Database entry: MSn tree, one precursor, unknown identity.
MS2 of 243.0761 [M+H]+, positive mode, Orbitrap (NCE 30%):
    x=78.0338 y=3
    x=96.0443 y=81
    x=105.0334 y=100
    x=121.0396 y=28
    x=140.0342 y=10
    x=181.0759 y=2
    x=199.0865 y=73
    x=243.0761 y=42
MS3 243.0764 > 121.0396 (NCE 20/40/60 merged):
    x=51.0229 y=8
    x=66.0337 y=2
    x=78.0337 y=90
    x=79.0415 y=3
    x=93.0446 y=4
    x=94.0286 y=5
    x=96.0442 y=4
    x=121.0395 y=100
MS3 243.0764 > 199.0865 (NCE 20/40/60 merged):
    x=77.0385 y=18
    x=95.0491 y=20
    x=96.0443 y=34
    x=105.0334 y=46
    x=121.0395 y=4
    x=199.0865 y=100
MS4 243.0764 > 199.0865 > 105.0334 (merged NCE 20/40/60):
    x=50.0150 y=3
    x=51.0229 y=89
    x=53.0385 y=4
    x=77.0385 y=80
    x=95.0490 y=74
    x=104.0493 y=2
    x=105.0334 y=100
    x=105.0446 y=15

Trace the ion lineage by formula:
C13H11N2O3+ -(C7H6O2)-> C6H5N2O+
C13H11N2O3+ -(CO2)-> C12H11N2O+ -(C5H6N2)-> C7H5O+
1. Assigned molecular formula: C13H10N2O3
2. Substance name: 3-benzamidopyridine-4-carboxylic acid
3. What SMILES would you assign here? O=C(Nc1cnccc1C(=O)O)c1ccccc1
